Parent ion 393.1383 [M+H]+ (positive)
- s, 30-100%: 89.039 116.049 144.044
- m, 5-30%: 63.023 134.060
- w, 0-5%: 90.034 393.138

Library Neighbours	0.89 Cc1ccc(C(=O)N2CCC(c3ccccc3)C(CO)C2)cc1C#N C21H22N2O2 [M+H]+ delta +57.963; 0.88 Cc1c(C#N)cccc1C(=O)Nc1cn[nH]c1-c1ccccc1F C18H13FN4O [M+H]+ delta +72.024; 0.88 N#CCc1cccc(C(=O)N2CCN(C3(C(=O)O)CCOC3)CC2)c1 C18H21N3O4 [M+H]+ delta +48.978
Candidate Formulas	C21H20N4O2S (+0.8 ppm), C13H16N10O5 (+1.3 ppm), C19H27Cl2FO3 (-2.8 ppm), C14H24ClF3N2O5 (-4.0 ppm); 74 CHNOPSFCl formulas within 5 ppm
Formula	C21H20N4O2S
Precursor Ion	C21H21N4O2S+
Fragments	144.044 C9H6NO+; 134.060 C8H8NO+; 116.049 C8H6N+; 63.023 C5H3+
Groups	amide; pyridine; piperidine; thiophene
Smiles	O=C(c1cc2ccccn2c1)N1CCCC(Cc2nc(-c3ccsc3)no2)C1
Instrument	Orbitrap ID-X, MSn scans merged into one pseudo-MS2
Collision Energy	stepped or merged NCE 20/30/40/60
